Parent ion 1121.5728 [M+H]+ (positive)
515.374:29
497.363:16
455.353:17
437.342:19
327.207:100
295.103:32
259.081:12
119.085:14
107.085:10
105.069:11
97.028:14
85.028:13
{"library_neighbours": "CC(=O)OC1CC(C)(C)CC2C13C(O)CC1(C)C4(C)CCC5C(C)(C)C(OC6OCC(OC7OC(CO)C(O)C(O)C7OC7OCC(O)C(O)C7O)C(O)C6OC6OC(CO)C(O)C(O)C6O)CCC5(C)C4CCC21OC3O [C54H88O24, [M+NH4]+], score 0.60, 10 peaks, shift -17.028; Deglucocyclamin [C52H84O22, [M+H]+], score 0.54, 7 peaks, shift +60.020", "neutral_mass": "1120.5666", "formula": "C54H88O24", "class": "Prenol lipids / Triterpenoids", "np_class": "Terpenoids > Triterpenoids", "smiles": "C1OC(OC2C(OC3COC(OC4CCC5(C)C(CCC6(C)C5CCC57OCC8(C(O)CC65C)C(OC(C)=O)CC(C)(C)CC87)C4(C)CO)C(OC4OC(CO)C(O)C(O)C4O)C3O)OC(CO)C(O)C2O)C(O)C(O)C1O", "reported_from": "Anagallis arvensis", "instrument": "Orbitrap ID-X", "collision_energy": "merged NCE 15/20/60"}
